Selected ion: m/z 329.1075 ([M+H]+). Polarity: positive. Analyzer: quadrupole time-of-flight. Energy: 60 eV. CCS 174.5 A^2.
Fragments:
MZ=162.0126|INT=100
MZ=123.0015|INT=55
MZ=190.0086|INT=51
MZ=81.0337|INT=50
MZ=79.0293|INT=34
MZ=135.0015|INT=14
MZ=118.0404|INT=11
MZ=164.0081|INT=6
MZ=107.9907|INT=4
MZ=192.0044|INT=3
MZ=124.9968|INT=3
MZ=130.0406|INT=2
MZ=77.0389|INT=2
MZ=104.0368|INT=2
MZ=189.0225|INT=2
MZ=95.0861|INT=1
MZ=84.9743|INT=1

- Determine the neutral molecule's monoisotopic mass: 328.0994
- Assign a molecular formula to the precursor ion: C16H17N4O2S+
- Main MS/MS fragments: 190.0086 C8H4N3OS+, 162.0126 C7H4N3S+, 123.0015 C5H3N2S+, 81.0337 C5H5O+, 79.0293 C4H3N2+
- Formula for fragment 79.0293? C4H3N2+
- What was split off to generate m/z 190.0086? C8H13NO
- Which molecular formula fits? C16H16N4O2S
- Sum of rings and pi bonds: 11
- Annotated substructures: amide; furan; thiazole; pyrimidine
- Enter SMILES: CC(CCc1ccco1)NC(=O)c1csc(-c2ncccn2)n1
